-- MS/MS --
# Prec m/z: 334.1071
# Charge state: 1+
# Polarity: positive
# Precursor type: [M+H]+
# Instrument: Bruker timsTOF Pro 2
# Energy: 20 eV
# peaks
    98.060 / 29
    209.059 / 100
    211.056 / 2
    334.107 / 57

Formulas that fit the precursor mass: C12H25ClFNO2S2 (-0.3 ppm), C12H16F5NO4 (-0.4 ppm), C15H16ClN5O2 (+1.7 ppm), C10H13F6N5O (-7.8 ppm); 74 CHNOPSFCl formulas within 10 ppm. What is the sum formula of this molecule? C15H16ClN5O2. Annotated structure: CN1C(=O)CCC1C(=O)Nc1nc(-c2ccccc2Cl)nn1C.
